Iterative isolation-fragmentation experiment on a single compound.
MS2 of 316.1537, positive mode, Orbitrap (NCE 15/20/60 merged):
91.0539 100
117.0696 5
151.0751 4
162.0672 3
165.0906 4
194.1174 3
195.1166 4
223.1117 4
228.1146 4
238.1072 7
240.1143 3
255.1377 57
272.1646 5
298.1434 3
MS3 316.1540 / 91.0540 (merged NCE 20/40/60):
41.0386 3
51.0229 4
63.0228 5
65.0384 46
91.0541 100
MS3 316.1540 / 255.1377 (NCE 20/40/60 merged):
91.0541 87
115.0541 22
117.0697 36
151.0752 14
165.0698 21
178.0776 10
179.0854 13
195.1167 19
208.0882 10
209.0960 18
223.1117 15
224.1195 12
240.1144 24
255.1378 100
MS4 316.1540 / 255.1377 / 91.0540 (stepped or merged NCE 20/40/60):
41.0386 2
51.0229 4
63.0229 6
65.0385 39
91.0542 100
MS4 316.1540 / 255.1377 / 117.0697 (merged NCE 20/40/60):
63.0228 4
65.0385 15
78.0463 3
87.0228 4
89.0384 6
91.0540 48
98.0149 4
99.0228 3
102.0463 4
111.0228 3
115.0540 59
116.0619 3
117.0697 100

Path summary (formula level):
C18H22NO4+, minus C11H15NO4 gives C7H7+
C18H22NO4+, minus CH3NO2 gives C17H19O2+, minus C10H12O2 gives C7H7+
C18H22NO4+, minus CH3NO2 gives C17H19O2+, minus C8H10O2 gives C9H9+
1. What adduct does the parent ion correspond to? [M+H]+
2. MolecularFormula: C18H21NO4
3. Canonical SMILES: COc1ccc(CCNC(=O)OCc2ccccc2)cc1OC
